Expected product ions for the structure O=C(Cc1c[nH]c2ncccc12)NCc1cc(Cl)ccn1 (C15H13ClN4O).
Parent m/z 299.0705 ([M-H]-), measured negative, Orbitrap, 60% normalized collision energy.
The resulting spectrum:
41.9983,13 "CNO-"; 116.0145,7 "C7H2NO-"; 117.0461,69 "C7H5N2-"; 129.0461,100 "C8H5N2-"; 131.0617,58 "C8H7N2-"; 147.0568,14 "C8H7N2O-"; 151.9913,9 "C7H3ClNO-"; 173.0359,7
